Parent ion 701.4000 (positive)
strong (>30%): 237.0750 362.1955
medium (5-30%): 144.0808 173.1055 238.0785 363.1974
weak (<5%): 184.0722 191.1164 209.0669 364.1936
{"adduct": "[2M+Na]+", "formula": "C19H25N5O", "smiles": "CC(NC(=O)N(CC1CC1)CC1CC1)c1cn(-c2ccccc2)nn1", "instrument": "Bruker timsTOF Pro 2", "collision_energy": "60 eV", "ccs": "274.2"}
